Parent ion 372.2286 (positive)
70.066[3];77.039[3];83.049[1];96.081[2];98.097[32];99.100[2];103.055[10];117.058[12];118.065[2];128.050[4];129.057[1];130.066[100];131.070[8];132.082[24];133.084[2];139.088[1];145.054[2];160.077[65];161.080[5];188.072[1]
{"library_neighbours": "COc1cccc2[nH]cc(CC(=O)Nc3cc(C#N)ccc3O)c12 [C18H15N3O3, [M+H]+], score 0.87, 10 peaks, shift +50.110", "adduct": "[M+H]+", "neutral_mass": "371.2209", "formula": "C21H29N3O3", "smiles": "N(C(=O)Cc1c[nH]c2cccc(OC)c12)C1CCN(CC2CCOC2)CC1", "instrument": "Bruker timsTOF Pro 2", "collision_energy": "60 eV", "ccs": "189.4"}
